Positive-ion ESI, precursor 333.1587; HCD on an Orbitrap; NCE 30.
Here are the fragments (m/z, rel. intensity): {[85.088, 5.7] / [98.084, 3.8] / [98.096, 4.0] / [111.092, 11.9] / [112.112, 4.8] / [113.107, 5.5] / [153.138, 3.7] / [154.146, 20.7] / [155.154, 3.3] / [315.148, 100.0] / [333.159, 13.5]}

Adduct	[M+H]+
Precursor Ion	C13H25N4O4S+
Fragments	315.148 C13H23N4O3S+, 154.146 C9H18N2+, 113.107 C6H13N2+, 111.092 C6H11N2+, 85.088 C5H11N+
Formula	C13H24N4O4S
Smiles	Cc1onc(N)c1S(=O)(=O)N1CCN(CC(C)(C)O)C(C)C1
